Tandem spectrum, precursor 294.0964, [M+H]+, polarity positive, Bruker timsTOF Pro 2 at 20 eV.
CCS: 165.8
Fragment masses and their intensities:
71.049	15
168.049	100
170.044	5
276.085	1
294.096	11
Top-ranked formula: C15H16FNO2S. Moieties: benzene ring, thiazole, aryl fluoride. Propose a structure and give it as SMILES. Cc1ccc(OCc2csc(C3CCCO3)n2)cc1F.
